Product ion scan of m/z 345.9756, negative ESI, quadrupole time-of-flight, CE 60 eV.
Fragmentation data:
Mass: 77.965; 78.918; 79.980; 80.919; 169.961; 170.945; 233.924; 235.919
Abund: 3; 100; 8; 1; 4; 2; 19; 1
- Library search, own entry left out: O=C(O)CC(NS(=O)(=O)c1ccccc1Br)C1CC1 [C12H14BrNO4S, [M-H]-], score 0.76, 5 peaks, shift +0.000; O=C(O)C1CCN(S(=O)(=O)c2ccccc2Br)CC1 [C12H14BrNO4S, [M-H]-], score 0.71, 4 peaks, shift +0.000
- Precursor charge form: [M-H]-
- Uncharged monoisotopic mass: 346.9827
- Which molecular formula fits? C12H14BrNO4S
- For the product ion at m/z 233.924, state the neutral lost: C6H8O2
- Diagnostic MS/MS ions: 78.918 = bromide
- Substructure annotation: carboxylic acid, sulfonamide, benzene ring, aryl bromide
- Best-matching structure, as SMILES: O=C(O)C1(CNS(=O)(=O)c2ccc(Br)cc2)CCC1
- Name: 1-[(4-bromobenzenesulfonamido)methyl]cyclobutane-1-carboxylic acid
